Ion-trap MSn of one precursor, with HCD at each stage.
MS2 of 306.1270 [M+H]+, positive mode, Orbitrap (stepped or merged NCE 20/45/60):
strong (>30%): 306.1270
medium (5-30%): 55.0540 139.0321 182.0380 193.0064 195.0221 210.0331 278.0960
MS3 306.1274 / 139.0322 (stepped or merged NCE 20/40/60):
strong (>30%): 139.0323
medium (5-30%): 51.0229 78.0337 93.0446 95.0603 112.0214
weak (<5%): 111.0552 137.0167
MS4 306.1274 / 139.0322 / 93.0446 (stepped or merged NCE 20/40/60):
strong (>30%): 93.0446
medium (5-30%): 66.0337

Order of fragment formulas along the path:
C15H20N3O2S+, minus C9H13NO2 gives C6H7N2S+, minus CH2S gives C5H5N2+
FORMULA: C15H19N3O2S
SMILES: CCC1(CNC(=O)c2cnc3c(c2)NC(=O)CS3)CCC1
